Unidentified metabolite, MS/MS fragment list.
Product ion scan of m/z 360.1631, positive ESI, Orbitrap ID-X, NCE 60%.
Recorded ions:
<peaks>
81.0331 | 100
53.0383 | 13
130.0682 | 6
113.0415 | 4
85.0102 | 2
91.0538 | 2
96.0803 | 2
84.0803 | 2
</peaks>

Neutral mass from [M+H]+: 360.1631 - 1.0073 = 359.1558 Da.
Neutral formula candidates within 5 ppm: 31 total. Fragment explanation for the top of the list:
C20H25NO3S +0.9 ppm, 100%
C13H25N7OS2 -1.0 ppm, 100%
C17H26FNO4S -2.3 ppm, 100%
C15H26ClN5OS +3.2 ppm, 100%
C14H26N5O2PS +3.7 ppm, 100%
NOTE: C20H25NO3S and C13H25N7OS2 tie on coverage -> reporting C20H25NO3S (+0.9 ppm, RDBE 9)
Interpreting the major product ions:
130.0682 C6H12NS+, loss of C14H14O3
113.0415 C6H9S+, loss of C14H17NO3
81.0331 C5H5O+, loss of C15H21NO2S
53.0383 C4H5+, loss of C16H21NO3S
Note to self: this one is Cc1ccccc1OCC(=O)N1CCC(CSCc2ccco2)CC1, C20H25NO3S.
Other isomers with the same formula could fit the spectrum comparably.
